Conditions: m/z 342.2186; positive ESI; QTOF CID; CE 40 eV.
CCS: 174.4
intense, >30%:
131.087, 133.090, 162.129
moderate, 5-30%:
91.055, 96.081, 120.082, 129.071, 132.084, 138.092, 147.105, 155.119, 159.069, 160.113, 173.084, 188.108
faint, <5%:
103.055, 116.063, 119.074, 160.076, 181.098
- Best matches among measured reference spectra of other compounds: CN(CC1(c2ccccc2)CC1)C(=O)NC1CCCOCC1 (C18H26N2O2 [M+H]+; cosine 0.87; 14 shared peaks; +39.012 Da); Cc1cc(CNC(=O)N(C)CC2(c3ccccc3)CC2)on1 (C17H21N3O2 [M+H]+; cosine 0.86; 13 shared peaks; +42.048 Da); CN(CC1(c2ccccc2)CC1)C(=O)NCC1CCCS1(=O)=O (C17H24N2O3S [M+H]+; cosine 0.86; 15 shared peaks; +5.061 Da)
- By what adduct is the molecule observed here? [M+H]+
- Which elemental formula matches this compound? C20H27N3O2
- Formula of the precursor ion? C20H28N3O2+
- Fragmentation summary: 188.108 C12H14NO+; 162.129 C11H16N+; 160.113 C11H14N+; 138.092 C8H12NO+; 133.090 C9H11N+; 131.087 C10H11+; 129.071 C10H9+; 91.055 C7H7+
- Annotation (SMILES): Cc1noc(C)c1C(C)CNC(=O)N(C)CC1(c2ccccc2)CC1
